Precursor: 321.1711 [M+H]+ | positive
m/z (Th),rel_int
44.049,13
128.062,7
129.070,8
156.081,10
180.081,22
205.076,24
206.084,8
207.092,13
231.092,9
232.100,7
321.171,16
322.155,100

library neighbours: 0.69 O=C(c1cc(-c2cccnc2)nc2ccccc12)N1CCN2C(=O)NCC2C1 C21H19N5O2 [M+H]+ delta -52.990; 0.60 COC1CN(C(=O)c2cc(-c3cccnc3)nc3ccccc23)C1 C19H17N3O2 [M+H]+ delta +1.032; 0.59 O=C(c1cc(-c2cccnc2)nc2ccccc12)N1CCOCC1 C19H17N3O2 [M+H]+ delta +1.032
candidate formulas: C19H20N4O (+0.4 ppm), C11H21F5N4O (+0.8 ppm), C15H25FO6 (+1.0 ppm), C16H21FN4O2 (-3.2 ppm), C8H23ClF2N8O (-4.1 ppm); 14 CHNOPSFCl formulas within 5 ppm
formula: C19H20N4O
smiles: NC(=O)c1cccc2cn(-c3ccc(C4CCCNC4)cc3)nc12
name: Niraparib
instrument: Orbitrap ID-X
collision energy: NCE 20/60/75 merged
